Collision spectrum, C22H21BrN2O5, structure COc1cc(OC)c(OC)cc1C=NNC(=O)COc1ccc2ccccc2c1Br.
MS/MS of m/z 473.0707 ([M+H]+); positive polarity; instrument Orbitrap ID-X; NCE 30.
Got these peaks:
# over 30%
210.100 [C10H14N2O3+]	221.082	223.108 [C11H15N2O3+]	237.087 [C11H13N2O4+]	252.111 [C12H16N2O4+]	473.071 [C22H22BrN2O5+]
# 5 to 30%
168.078 [C9H12O3+]	179.082 [C9H11N2O2+]
